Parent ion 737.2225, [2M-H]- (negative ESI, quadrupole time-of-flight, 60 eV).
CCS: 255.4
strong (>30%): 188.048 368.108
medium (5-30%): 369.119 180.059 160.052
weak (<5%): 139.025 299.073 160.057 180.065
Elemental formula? C19H19N3O3S. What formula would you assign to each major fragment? 180.059 C8H10N3S-. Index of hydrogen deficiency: 12. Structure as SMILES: c1(=O)cc(CSc2nnc(C3CC3)n2C2CC2)c2ccc(O)c(C)c2o1.
